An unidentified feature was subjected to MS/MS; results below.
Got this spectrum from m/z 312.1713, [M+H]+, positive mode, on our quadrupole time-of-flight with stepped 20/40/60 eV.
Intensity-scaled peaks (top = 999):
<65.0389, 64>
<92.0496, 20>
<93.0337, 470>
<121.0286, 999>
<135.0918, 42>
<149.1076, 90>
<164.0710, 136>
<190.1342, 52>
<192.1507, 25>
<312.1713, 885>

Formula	C18H21N3O2
Smiles	Cc1cccc(N2CCN(C(=O)c3cccc(O)c3)C(C)C2)n1
